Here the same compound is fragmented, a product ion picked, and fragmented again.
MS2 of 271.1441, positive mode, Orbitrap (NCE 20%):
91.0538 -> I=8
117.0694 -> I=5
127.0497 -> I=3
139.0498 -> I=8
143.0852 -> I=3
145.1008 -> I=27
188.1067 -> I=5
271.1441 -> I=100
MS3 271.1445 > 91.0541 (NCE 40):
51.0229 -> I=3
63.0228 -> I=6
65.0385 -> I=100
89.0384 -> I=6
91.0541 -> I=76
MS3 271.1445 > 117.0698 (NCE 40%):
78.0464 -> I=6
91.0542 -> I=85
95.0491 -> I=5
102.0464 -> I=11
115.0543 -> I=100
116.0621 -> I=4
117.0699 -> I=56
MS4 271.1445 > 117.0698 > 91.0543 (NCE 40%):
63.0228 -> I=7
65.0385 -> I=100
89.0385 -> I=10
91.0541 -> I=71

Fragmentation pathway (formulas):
C16H19N2O2+ -(C9H12N2O2)-> C7H7+
C16H19N2O2+ -(C7H10N2O2)-> C9H9+ -(C2H2)-> C7H7+
Question: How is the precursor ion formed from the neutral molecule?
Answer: [M+H]+
Question: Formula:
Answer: C16H18N2O2
Question: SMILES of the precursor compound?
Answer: Cc1cc(C(=O)N2CCC(Cc3ccccc3)C2)no1
